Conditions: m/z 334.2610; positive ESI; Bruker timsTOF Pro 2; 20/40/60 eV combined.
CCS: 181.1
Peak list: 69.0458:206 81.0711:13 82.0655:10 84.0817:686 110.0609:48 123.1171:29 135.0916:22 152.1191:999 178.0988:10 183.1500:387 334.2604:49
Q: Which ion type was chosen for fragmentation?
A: [M+H]+
Q: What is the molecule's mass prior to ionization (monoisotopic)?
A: 333.2529
Q: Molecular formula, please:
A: C18H31N5O
Q: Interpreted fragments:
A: 183.1500 C10H19N2O+, 152.1191 C8H14N3+, 110.0609 C6H8NO+, 84.0817 C5H10N+, 69.0458 C3H5N2+
Q: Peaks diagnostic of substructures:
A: 84.0817 = tetrahydropyridinium (piperidine type)
Q: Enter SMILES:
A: CC1(C)CC(NC(=O)N2CCCCC2c2ncc[nH]2)CC(C)(C)N1
